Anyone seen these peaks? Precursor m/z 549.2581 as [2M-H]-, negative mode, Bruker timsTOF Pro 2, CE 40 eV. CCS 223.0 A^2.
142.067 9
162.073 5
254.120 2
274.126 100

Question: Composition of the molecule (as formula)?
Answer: C13H19F2NO3
Question: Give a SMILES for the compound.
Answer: O=C(NC1CCCC1C(=O)O)C1CCC(F)(F)CC1
Question: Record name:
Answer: rac-(1R,2S)-2-(4,4-difluorocyclohexaneamido)cyclopentane-1-carboxylic acid
